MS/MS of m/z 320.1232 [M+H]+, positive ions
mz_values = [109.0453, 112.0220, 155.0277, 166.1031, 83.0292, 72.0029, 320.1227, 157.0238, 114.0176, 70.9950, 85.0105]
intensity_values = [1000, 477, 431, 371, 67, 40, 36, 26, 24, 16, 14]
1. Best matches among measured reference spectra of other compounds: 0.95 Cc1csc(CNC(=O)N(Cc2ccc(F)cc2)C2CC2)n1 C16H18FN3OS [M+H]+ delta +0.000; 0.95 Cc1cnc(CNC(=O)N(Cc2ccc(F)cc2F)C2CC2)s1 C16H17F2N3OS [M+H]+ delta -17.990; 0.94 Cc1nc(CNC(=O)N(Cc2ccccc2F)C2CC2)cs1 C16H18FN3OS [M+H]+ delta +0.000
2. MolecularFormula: C16H18FN3OS
3. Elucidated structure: Cc1csc(CNC(=O)N(Cc2ccccc2F)C2CC2)n1
4. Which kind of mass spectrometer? Bruker timsTOF Pro 2
5. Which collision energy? stepped 20/40/60 eV
6. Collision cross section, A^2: 170.7
